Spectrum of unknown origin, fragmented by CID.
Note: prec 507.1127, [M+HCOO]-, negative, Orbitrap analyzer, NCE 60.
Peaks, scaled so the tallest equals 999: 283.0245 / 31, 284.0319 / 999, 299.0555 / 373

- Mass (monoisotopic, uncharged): 462.1162
- PRECURSOR_FORMULA: C23H23O13-
- Annotated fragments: 299.0555 C16H11O6-, 284.0319 C15H8O6-, 283.0245 C15H7O6-
- Interpret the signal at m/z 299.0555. C16H11O6-
- Product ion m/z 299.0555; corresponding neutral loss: C7H12O7
- Assigned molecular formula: C22H22O11
- What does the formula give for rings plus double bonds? 12
- Based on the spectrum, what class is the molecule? Flavonoids
- Biosynthesis-based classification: Shikimates and Phenylpropanoids > Flavonoids
- Functional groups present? phenol; alcohol; methoxy; glycoside; benzene ring
- Top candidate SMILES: COc1ccc(-c2cc(=O)c3c(O)cc(OC4OC(CO)C(O)C(O)C4O)cc3o2)cc1O
